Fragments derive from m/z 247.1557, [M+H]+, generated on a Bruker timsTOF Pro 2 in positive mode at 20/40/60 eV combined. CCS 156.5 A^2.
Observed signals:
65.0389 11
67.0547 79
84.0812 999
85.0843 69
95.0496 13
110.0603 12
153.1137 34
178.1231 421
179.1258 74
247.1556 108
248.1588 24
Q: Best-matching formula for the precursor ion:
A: C13H19N4O+
Q: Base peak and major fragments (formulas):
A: 178.1231 C11H16NO+, 153.1137 C7H13N4+, 84.0812 C5H10N+, 67.0547 C5H7+
Q: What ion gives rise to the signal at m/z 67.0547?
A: C5H7+
Q: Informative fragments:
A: 84.0812 = tetrahydropyridinium (piperidine type)
Q: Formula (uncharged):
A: C13H18N4O
Q: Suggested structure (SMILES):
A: O=C(C1CC=CC1)N1CCCC(n2cncn2)C1
Q: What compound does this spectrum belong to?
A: 1-(cyclopent-3-ene-1-carbonyl)-3-(1H-1,2,4-triazol-1-yl)piperidine
